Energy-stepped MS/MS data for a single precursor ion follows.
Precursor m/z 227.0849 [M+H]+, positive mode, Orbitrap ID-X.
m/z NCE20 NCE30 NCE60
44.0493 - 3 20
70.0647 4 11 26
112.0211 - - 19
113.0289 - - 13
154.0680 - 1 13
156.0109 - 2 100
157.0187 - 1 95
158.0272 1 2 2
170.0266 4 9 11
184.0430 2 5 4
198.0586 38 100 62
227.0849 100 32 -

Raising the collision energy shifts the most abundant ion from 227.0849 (C10H15N2O2S+) to 156.0109 (C6H6NO2S+).
Major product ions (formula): 198.0586 C9H12NO2S+; 170.0266 C7H8NO2S+; 157.0187 C6H7NO2S+; 156.0109 C6H6NO2S+; 154.0680 C8H12NS+; 113.0289 C5H7NS+; 112.0211 C5H6NS+; 70.0647 C4H8N+. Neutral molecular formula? C10H14N2O2S. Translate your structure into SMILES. Cc1nc(C2CCCNC2)sc1C(=O)O.
